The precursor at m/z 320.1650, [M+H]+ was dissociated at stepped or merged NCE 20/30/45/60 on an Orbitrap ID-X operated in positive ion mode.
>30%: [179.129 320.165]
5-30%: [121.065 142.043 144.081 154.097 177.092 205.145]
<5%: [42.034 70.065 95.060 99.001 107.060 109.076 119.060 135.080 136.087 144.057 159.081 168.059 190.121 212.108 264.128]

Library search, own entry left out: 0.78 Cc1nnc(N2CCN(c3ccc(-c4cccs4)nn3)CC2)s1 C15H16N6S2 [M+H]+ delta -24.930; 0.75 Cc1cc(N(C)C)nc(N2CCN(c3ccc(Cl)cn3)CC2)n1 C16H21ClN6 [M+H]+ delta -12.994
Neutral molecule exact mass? 319.1579
Based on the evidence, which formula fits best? C14H21N7S
Identify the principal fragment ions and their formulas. 205.145 C11H17N4+, 179.129 C9H15N4+, 168.059 C7H10N3S+, 142.043 C5H8N3S+, 95.060 C5H7N2+
Any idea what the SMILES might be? Cc1cc(N(C)C)nc(N2CCN(c3nnc(C)s3)CC2)n1
